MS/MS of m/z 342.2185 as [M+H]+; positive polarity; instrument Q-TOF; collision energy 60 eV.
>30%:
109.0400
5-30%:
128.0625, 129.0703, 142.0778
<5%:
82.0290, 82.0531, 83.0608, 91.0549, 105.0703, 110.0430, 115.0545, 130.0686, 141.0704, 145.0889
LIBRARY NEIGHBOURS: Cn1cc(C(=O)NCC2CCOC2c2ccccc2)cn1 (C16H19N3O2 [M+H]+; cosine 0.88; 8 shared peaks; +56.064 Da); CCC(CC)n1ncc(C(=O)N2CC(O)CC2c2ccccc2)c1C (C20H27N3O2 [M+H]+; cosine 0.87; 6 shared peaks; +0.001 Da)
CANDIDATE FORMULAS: C20H27N3O2 (+2.6 ppm), C10H28FN9OS (-2.7 ppm), C17H31ClF3N (+4.4 ppm), C13H24FN9O (+7.1 ppm), C14H32ClN3O4 (+9.1 ppm); 29 CHNOPSFCl formulas within 10 ppm
FORMULA: C20H27N3O2
FRAGMENTS: 145.0889 C10H11N+; 142.0778 C11H10+; 129.0703 C10H9+; 128.0625 C10H8+; 109.0400 C5H5N2O+; 82.0531 C4H6N2+
SMILES: CCC1(CNC(=O)c2cn(C(C)C)nc2C)OCCc2ccccc21
